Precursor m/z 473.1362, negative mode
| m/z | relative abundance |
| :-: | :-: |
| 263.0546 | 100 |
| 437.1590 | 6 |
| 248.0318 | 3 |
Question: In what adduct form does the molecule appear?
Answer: [M+Cl]-
Question: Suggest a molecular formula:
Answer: C25H26O7
Question: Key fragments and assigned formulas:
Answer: 437.1590 C25H25O7-, 263.0546 C13H11O6-
Question: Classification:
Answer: Fatty acid esters
Question: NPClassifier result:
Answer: Shikimates and Phenylpropanoids; Lignans
Question: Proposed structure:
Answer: COC(=O)C1(Cc2ccc(O)c(CC=C(C)C)c2)OC(=O)C(OC)=C1c1ccc(O)cc1
Question: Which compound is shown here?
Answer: 2-O-methylbutyrolactone I
Question: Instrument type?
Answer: Orbitrap ID-X
Question: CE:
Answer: NCE 20%
